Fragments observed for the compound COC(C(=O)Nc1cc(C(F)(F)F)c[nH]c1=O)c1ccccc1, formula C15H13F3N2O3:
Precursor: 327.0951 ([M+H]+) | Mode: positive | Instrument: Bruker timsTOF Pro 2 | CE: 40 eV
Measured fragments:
moderate [5–30 %]: m/z 77.0384 [C6H5+] 91.0543 [C7H7+] 107.0495 [C7H7O+] 118.0415 [C8H6O+] 141.0265 149.0323 [C5H4F3N2+] 161.0325 [C6H4F3N2+] 197.0714 [C12H9N2O+] 198.0793 [C12H10N2O+] 199.0672 219.0732 239.0797 249.0638 [C13H8F3N2+]
major [> 30 %]: m/z 121.0653 [C8H9O+] 189.0277 [C7H4F3N2O+] 267.0744 [C13H10F3N2O+]
CCS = 172.2
